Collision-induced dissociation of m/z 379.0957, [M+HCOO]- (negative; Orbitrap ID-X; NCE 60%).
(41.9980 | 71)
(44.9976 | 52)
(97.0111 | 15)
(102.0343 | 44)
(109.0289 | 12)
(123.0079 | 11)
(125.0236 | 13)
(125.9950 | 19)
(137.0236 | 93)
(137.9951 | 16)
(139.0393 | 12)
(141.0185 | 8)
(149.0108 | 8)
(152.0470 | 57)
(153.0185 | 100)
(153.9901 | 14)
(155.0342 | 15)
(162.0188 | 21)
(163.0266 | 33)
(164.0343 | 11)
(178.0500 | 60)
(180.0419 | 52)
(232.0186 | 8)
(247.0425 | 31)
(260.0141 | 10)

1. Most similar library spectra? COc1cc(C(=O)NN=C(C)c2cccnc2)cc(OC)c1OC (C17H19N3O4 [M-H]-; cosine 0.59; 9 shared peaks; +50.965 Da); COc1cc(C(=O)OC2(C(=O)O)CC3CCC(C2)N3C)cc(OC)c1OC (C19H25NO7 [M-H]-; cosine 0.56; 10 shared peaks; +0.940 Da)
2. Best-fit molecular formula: C16H18N2O4S
3. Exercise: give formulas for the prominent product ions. 180.0419 C9H8O4-; 178.0500 C9H8NO3-; 164.0343 C8H6NO3-; 152.0470 C8H8O3-; 97.0111 C5H5S-; 41.9980 CNO-
4. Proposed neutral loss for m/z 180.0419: C8H11N2O2S
5. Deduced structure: COc1cc(C(=O)NN=Cc2ccsc2C)cc(OC)c1OC
